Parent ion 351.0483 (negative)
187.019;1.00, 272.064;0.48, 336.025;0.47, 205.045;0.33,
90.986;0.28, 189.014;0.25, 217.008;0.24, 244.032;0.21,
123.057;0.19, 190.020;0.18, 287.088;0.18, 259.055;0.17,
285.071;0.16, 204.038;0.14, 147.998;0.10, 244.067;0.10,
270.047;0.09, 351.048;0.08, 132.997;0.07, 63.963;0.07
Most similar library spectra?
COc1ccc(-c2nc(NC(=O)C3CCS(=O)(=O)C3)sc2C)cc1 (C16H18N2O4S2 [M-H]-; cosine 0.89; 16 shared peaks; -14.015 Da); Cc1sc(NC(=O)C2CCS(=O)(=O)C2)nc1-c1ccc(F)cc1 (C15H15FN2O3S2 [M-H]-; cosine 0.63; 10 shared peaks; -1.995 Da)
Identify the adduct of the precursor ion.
[M-H]-
Deduce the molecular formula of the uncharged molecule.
C15H16N2O4S2
Contained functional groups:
amide, sulfone, methoxy, benzene ring, thiazole
SMILES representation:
COc1ccc(-c2csc(NC(=O)C3CCS(=O)(=O)C3)n2)cc1
Identified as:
N-[4-(4-methoxyphenyl)-1,3-thiazol-2-yl]-1,1-dioxo-1lambda6-thiolane-3-carboxamide
Instrument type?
Bruker timsTOF Pro 2
Which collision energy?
40 eV
CCS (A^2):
188.1
